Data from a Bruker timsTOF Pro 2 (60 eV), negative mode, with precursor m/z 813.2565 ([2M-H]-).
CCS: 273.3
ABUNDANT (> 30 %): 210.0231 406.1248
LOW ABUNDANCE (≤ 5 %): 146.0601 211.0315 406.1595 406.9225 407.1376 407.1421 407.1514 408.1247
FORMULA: C22H21N3O3S
SMILES: Cc1ccc(Nc2ccccc2NS(=O)(=O)c2ccc3c(c2)CCC(=O)N3)cc1
NAME: N-{2-[(4-methylphenyl)amino]phenyl}-2-oxo-1,2,3,4-tetrahydroquinoline-6-sulfonamide
